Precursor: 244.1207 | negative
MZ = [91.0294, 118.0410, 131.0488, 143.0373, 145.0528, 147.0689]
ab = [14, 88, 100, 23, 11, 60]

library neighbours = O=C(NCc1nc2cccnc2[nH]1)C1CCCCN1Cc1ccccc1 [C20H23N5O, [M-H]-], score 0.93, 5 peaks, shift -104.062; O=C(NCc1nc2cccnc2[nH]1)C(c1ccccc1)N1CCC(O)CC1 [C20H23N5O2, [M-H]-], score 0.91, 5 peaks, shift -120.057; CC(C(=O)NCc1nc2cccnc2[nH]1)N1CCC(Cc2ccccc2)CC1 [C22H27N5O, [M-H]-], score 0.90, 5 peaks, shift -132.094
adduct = [M-H]-
candidate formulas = C12H15N5O (+1.3 ppm), C12H23NS2 (+3.2 ppm), C11H19NO5 (+6.7 ppm); 8 CHNOPSFCl formulas within 10 ppm
formula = C12H15N5O
precursor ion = C12H14N5O-
fragments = 147.0689 C7H7N4-, 145.0528 C7H5N4-, 118.0410 C6H4N3-
groups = amide, primary amine, pyridine, imidazole
smiles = NC1(C(=O)NCc2nc3cccnc3[nH]2)CCC1
instrument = Bruker timsTOF Pro 2
collision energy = 60 eV
ccs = 167.8
